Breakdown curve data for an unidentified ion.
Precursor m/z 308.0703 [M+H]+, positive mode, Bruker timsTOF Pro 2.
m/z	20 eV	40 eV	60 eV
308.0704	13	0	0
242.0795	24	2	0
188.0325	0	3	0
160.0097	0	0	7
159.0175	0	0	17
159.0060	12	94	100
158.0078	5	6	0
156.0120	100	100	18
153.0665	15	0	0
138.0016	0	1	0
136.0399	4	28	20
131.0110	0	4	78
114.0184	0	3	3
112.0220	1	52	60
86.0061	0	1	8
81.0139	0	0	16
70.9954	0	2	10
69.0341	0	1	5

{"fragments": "156.0120 C6H6NO2S+, 153.0665 C7H9N2O2+, 136.0399 C7H6NO2+, 112.0220 C5H6NS+", "formula": "C13H13N3O4S", "name": "2-{1-[(5-cyclopropyl-1,2-oxazol-3-yl)formamido]ethyl}-1,3-thiazole-5-carboxylic acid", "smiles": "CC(NC(=O)c1cc(C2CC2)on1)c1ncc(C(=O)O)s1"}
